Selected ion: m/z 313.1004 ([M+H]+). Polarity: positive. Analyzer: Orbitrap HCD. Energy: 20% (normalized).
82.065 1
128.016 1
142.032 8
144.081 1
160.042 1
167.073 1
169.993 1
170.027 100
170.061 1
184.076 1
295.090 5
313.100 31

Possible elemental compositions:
C17H16N2O2S (-0.4 ppm), C8H18FN6O2PS (-0.8 ppm), C16H18ClFO3 (+0.9 ppm); 28 CHNOPSFCl formulas within 5 ppm
Suggest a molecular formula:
C17H16N2O2S
Deduce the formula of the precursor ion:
C17H17N2O2S+
What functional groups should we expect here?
amide; thioether; benzene ring
Structural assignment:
Cc1nc(SCC(=O)Nc2cccc3ccccc23)oc1C
Chemical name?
2-[(4,5-dimethyl-1,3-oxazol-2-yl)sulfanyl]-N-(1-naphthyl)acetamide
